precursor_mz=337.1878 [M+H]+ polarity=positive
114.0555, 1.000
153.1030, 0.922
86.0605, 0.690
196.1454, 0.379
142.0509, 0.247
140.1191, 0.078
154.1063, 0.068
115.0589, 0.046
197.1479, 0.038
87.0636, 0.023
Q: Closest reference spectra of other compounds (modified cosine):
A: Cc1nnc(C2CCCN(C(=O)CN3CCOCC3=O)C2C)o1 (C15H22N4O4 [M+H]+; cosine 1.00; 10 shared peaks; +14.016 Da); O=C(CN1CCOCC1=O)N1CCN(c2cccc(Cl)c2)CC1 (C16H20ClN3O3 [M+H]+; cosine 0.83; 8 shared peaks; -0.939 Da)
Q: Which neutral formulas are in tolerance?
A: C13H25FN4O5 (-1.1 ppm), C16H24N4O4 (+2.3 ppm), C18H28ClF3 (-7.9 ppm); 28 CHNOPSFCl formulas within 10 ppm
Q: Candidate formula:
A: C16H24N4O4
Q: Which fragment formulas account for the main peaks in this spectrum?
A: 196.1454 C10H18N3O+, 153.1030 C8H13N2O+, 142.0509 C6H8NO3+, 114.0555 C5H8NO2+, 86.0605 C4H8NO+
Q: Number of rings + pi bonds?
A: 7
Q: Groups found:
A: amide; lactam; piperidine; morpholine
Q: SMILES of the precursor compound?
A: CCc1nnc(C2CCCN(C(=O)CN3CCOCC3=O)C2C)o1
Q: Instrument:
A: Bruker timsTOF Pro 2
Q: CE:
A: 40 eV
Q: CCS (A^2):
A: 173.3
